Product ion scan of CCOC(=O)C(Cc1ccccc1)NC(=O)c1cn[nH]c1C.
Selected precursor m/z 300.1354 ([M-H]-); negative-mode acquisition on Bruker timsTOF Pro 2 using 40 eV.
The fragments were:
{mz=81.0465 int=78 "C4H5N2-" / mz=108.0326 int=100 / mz=118.0686 int=20 "C8H8N-" / mz=124.0509 int=6 / mz=136.0513 int=5 / mz=147.0454 int=3 / mz=186.0594 int=4 "C11H8NO2-" / mz=209.0798 int=7 / mz=254.0944 int=2}
CCS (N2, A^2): 177.8
